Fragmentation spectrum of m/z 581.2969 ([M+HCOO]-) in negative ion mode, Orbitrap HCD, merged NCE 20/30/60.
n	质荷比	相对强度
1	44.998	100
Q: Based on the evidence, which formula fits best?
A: C29H44O9
Q: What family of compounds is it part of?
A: Steroid lactones
Q: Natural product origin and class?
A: Terpenoids > Steroids
Q: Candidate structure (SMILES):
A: CC12CCC(OC3OC(CO)C(O)C(O)C3O)CC1CCC1C2CCC2(C)C(C3=CC(=O)OC3)CCC12O
Q: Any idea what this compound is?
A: 3-(Hexopyranosyloxy)-14-hydroxycard-20(22)-enolide
Q: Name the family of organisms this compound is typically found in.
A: Apocynaceae
